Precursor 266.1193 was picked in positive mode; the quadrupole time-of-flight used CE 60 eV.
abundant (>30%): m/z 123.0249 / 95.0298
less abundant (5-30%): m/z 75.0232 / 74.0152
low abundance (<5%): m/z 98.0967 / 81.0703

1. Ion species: [M+H]+
2. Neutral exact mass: 265.1114
3. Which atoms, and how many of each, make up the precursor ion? C14H17FNO3+
4. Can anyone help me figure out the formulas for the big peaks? 123.0249 C7H4FO+, 95.0298 C6H4F+, 75.0232 C6H3+, 74.0152 C6H2+
5. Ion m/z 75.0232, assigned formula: C6H3+
6. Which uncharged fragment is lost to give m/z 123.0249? C7H13NO2
7. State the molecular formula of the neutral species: C14H16FNO3
8. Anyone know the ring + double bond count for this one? 7
9. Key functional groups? carboxylic acid, amide, benzene ring, aryl fluoride
10. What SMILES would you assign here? C1CCCC(NC(=O)c2ccccc2F)(C(=O)O)C1
